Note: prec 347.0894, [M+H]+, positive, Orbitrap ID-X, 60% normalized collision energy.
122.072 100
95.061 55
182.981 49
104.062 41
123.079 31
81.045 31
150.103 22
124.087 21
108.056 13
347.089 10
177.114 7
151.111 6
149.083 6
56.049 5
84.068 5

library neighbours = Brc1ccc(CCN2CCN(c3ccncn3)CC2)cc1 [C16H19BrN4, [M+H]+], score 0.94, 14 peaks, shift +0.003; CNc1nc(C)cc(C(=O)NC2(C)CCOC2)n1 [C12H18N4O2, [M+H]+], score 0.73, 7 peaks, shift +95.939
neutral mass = 346.0810
formula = C17H18N2O2S2
smiles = COC(=O)c1c(NC(=S)NCc2ccccc2)sc2c1CCC2
